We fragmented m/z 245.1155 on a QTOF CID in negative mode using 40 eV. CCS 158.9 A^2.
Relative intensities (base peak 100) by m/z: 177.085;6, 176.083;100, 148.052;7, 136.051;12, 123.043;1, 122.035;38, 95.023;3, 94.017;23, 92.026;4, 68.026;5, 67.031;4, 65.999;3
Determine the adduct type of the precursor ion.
[M-H]-
Neutral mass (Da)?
246.1229
What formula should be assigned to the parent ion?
C11H13N6O-
Label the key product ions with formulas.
176.083 C9H10N3O-, 148.052 C7H6N3O-, 136.051 C6H6N3O-, 122.035 C5H4N3O-, 92.026 C4H2N3-, 68.026 C2H2N3-, 67.031 C3H3N2-
Ion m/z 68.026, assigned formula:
C2H2N3-
Fragment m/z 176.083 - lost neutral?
C2H3N3
Deduce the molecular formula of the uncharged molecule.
C11H14N6O
Ring/double-bond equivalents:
8
Does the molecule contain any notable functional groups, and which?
amide; piperidine; pyrazole
Chemical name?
1-(1H-pyrazole-4-carbonyl)-3-(1H-1,2,3-triazol-1-yl)piperidine
Proposed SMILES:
n1(C2CCCN(C(=O)c3cn[nH]c3)C2)ccnn1
